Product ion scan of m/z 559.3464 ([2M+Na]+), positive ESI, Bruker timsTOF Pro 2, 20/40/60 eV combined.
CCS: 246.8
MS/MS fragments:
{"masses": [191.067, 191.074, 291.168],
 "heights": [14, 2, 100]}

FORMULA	C14H24N2O3
FRAGMENTS	291.168 C14H24N2NaO3+; 191.067 C9H12NaO3+
SMILES	CN1CCN(C(=O)CC2(CC(=O)O)CCCC2)CC1
